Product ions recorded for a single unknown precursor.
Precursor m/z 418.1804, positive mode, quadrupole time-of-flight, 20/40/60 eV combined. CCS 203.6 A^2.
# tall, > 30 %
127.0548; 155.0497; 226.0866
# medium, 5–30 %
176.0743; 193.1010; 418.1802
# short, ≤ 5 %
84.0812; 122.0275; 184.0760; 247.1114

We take [M+H]+, so the intact neutral weighs 418.1804 - 1.0073 = 417.1731 Da.
Taking C21H27N3O4S from the 127 candidates at 10 ppm (+2.1 ppm error, RDBE 10).
Interpreting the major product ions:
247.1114 C10H19N2O3S+, loss of C11H9NO
226.0866 C14H12NO2+, loss of C7H16N2O2S
176.0743 C7H14NO2S+, loss of C14H14N2O2
155.0497 C11H7O+, loss of C10H21N3O3S
127.0548 C10H7+, loss of C11H21N3O4S
On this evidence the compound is N-[1-(ethanesulfonyl)piperidin-4-yl]-3-[(naphthalen-2-yl)formamido]propanamide (C21H27N3O4S), SMILES CCS(=O)(=O)N1CCC(NC(=O)CCNC(=O)c2ccc3ccccc3c2)CC1.
